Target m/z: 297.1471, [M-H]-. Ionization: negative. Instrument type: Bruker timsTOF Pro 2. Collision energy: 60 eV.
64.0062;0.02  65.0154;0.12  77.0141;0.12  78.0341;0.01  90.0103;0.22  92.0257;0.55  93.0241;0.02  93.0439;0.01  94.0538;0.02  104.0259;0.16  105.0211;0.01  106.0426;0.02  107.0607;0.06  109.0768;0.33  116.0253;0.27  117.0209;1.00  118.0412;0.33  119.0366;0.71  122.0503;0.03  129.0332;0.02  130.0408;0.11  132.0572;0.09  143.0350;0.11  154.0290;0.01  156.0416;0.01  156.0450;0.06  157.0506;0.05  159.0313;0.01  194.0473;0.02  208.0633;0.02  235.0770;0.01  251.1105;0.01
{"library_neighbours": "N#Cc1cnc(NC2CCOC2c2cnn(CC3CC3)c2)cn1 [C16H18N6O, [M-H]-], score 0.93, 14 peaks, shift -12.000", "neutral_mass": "298.1542", "candidate_formulas": "C17H21F3O (-0.2 ppm), C15H18N6O (+0.6 ppm), C14H23ClN4O (-5.6 ppm), C12H24F2N2O2S (+5.8 ppm), C17H24F2S (-7.7 ppm); 28 CHNOPSFCl formulas within 10 ppm", "formula": "C15H18N6O", "fragments": "119.0366 C5H3N4-; 117.0209 C5HN4-; 92.0257 C4H2N3-", "smiles": "Cc1nn(C)c(C)c1C1OCCC1Nc1cnc(C#N)cn1"}
